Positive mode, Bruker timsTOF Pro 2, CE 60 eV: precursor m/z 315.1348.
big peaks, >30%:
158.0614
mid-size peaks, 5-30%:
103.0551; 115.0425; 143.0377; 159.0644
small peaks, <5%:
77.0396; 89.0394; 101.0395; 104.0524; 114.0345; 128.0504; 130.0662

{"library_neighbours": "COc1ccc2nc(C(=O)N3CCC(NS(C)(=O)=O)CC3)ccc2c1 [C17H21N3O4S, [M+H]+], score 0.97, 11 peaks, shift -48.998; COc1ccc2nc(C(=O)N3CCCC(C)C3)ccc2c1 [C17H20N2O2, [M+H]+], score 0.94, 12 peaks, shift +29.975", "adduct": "[M+H]+", "neutral_mass": "314.1267", "formula": "C17H18N2O4", "smiles": "c12ccc(OC)cc1ccc(C(=O)N1CCCC(C(=O)O)C1)n2"}
